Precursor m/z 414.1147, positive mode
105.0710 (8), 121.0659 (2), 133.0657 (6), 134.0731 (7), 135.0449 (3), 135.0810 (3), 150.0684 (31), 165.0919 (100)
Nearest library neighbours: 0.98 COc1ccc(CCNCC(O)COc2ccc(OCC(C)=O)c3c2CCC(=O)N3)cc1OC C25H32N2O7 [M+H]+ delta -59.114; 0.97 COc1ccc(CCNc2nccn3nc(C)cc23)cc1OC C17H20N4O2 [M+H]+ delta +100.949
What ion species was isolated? [M+H]+
Neutral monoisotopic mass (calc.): 413.1064
Composition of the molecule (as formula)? C19H24ClNO5S
Q: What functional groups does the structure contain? methoxy, sulfonamide, benzene ring, aryl chloride
Which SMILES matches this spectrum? CCOc1cc(C)c(Cl)cc1S(=O)(=O)NCCc1ccc(OC)c(OC)c1
MS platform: Bruker timsTOF Pro 2
CE: 40 eV
CCS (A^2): 187.8
